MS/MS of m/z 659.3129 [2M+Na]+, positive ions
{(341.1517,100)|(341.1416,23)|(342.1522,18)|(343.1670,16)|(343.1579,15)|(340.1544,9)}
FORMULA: C15H22N6S
PRECURSOR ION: C30H44N12NaS2+
FRAGMENTS: 341.1517 C15H22N6NaS+
INSTRUMENT: Bruker timsTOF Pro 2
COLLISION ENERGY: 40 eV
CCS: 267.6
